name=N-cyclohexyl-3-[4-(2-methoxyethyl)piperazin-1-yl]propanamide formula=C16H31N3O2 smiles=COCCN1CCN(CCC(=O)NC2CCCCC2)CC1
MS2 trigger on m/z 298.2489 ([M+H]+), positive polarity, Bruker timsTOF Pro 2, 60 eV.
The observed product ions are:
strong (>30%): 97.077 98.085
medium (5-30%): 82.066 83.062 114.092 142.110
weak (<5%): 70.067 100.077 112.100 125.109 157.134
Ion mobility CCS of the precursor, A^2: 183.2
